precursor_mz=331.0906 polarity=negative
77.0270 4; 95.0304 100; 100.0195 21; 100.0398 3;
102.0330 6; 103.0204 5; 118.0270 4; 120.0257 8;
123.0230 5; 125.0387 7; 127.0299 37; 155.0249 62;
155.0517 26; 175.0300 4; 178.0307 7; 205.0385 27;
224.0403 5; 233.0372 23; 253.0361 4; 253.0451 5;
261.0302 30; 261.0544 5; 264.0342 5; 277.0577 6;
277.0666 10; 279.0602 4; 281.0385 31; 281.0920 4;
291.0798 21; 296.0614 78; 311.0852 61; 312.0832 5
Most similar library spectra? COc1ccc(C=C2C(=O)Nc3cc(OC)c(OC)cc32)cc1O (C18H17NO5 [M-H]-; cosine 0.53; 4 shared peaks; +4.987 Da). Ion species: [M-H]-. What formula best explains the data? C17H14F2N2O3. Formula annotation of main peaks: 155.0249 C9H3N2O-; 127.0299 C8H3N2-; 95.0304 C6H4F-. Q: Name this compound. N-[(5-cyano-2-fluorophenyl)methyl]-6-fluoro-2,3-dimethoxybenzamide. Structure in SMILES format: N#Cc1ccc(F)c(CNC(=O)c2c(F)ccc(OC)c2OC)c1. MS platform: Bruker timsTOF Pro 2. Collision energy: 20/40/60 eV combined. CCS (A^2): 183.7.
